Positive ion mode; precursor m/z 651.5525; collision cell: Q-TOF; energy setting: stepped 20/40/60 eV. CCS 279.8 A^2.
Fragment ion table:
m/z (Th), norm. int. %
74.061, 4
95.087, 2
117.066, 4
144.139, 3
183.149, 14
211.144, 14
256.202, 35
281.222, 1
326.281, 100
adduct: [2M+H]+
precursor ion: C36H71N6O4+
fragments: 326.281 C18H36N3O2+, 256.202 C13H26N3O2+, 211.144 C11H19N2O2+, 183.149 C10H19N2O+, 144.139 C8H18NO+, 117.066 C4H9N2O2+, 74.061 C3H8NO+
formula: C18H35N3O2
rdbe: 3
smiles: N1(C(=O)NC2CCC(CN(C)C)CC2)CC(OC(C)(C)CC)C1
